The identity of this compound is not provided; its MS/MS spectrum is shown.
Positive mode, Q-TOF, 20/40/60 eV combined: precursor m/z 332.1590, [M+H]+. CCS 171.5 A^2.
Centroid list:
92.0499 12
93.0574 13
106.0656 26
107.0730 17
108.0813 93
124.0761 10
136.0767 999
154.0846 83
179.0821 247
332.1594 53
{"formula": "C15H20F3N3O2", "smiles": "Cc1ccc(CNC(=O)N2CCCC(C(F)(F)F)C2)c(=O)n1C"}
